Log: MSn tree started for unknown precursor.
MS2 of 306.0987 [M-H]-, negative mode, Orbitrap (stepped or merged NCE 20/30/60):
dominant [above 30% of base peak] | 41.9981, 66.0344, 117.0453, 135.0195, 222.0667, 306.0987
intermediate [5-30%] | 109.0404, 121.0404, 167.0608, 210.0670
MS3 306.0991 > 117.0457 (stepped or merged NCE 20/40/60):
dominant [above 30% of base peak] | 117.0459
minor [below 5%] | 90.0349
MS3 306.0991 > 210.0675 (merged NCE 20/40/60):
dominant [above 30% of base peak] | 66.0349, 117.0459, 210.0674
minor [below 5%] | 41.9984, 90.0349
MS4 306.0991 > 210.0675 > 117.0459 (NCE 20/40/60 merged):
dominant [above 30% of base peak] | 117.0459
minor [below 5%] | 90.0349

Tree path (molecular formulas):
C16H12N5O2- -(C9H7N3O2)-> C7H5N2-
C16H12N5O2- -(C4H4N2O)-> C12H8N3O- -(C5H3NO)-> C7H5N2-
Molecular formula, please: C16H13N5O2. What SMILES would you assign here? C(#N)c1cccc(NC(=O)c2cccn2Cc2noc(C)n2)c1.
